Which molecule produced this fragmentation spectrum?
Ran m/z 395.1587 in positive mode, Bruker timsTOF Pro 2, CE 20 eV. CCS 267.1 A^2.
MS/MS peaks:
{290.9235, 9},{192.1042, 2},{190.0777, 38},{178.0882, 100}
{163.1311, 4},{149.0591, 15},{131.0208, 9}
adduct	[M+H]+
neutral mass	394.1504
precursor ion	C20H22F3N2O3+
fragments	149.0591 C9H9O2+
formula	C20H21F3N2O3
rdbe	10
groups	amide; benzene ring; trifluoromethyl
smiles	FC(F)(F)c1ccc(CN(C)C(=O)CNC(=O)c2ccccc2OCC)cc1
